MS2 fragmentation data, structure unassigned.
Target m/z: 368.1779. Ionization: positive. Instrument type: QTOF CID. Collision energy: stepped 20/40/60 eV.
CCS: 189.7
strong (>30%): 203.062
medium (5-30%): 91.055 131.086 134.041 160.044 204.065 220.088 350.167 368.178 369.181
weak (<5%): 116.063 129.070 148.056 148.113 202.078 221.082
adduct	[M+H]+
formula	C21H22FN3O2
name	1-(4-fluorophenyl)-N-(4-hydroxy-1-phenylbutan-2-yl)-5-methyl-1H-pyrazole-3-carboxamide
smiles	Cc1cc(C(=O)NC(CCO)Cc2ccccc2)nn1-c1ccc(F)cc1
